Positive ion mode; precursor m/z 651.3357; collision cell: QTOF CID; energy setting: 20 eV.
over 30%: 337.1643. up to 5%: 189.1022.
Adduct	[2M+Na]+
Formula	C17H22N4O2
Fragments	337.1643 C17H22N4NaO2+, 189.1022 C11H13N2O+
Rdbe	9
Smiles	CC1CN(Cc2noc(C(C)(C)C)n2)c2ccccc2NC1=O
Name	5-[(5-tert-butyl-1,2,4-oxadiazol-3-yl)methyl]-3-methyl-2,3,4,5-tetrahydro-1H-1,5-benzodiazepin-2-one
